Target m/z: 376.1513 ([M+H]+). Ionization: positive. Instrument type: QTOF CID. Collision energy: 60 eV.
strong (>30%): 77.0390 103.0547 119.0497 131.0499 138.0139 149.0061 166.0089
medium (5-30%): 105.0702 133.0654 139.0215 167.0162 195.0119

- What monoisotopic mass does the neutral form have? 375.1428
- Calculated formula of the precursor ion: C16H24F2N3O3S+
- Anyone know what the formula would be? C16H23F2N3O3S
- Predicted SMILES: Cc1cc(C(=O)N2CCNCC2C(F)F)cc(S(=O)(=O)N(C)C)c1C
